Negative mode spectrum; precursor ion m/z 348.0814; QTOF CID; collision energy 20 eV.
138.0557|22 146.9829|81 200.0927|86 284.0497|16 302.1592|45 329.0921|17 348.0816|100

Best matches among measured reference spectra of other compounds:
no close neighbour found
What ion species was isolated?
[M-H]-
Write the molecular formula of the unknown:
C15H18ClF2NO4
Assign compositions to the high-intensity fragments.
200.0927 C9H14NO4-, 146.9829 C6H2ClF2-, 138.0557 C7H8NO2-
Detected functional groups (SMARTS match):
amide; alcohol; benzene ring; aryl fluoride; aryl chloride
2D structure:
O=C(NCC1(OCCO)CCOCC1)c1cc(F)c(Cl)cc1F
